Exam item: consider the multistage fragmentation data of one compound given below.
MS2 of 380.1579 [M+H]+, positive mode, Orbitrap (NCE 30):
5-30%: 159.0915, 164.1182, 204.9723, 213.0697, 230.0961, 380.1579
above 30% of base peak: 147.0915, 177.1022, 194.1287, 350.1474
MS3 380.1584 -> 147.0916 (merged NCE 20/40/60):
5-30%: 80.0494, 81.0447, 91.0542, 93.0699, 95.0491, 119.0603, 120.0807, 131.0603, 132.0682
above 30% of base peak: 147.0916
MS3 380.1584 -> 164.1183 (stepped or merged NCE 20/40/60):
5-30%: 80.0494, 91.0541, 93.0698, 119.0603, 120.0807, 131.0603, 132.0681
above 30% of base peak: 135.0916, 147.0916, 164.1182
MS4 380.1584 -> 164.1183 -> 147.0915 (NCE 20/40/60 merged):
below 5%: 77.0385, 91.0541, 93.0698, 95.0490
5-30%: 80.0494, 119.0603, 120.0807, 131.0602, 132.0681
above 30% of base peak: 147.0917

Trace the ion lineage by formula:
C19H21F3N3O2+ -(C10H10F3NO2)-> C9H11N2+
C19H21F3N3O2+ -(C10H7F3O2)-> C9H14N3+ -(H3N)-> C9H11N2+
Formula	C19H20F3N3O2
Smiles	O=C(Cc1ccc(C(F)(F)F)cc1)N1CCc2[nH]cnc2C12CCOCC2
